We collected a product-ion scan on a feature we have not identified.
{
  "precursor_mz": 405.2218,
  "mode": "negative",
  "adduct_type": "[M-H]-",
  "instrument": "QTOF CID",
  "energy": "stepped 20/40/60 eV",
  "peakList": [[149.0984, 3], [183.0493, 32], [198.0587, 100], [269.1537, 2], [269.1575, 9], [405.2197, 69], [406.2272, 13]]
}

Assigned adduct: [M-H]-. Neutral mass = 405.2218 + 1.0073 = 406.2291 Da.
68 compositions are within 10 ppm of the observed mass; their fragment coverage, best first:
C22H34N2O3S +0.2 ppm, 92%
C20H28F2N6O -0.5 ppm, 92%
C15H34N8OS2 -1.5 ppm, 92%
C22H32ClFN4 -2.2 ppm, 92%
C17H29F3N6O2 -3.3 ppm, 92%
Fragment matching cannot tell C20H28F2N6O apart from C22H34N2O3S; the correct formula is C22H34N2O3S (+0.2 ppm, RDBE 7).
Which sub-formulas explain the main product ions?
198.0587 C9H12NO2S-, loss of C13H21NO
183.0493 C9H11O2S-, loss of C13H22N2O
149.0984 C10H13O-, loss of C12H20N2O2S
The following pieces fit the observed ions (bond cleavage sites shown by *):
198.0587 *N(*)S(=O)(=O)c1c(C)cc(C)cc1C
183.0493 *S(=O)(=O)c1c(C)cc(C)cc1C
The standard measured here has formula C22H34N2O3S and structure Cc1cc(C)c(S(=O)(=O)N2CCC(C(=O)NC3CCCCCC3)CC2)c(C)c1.
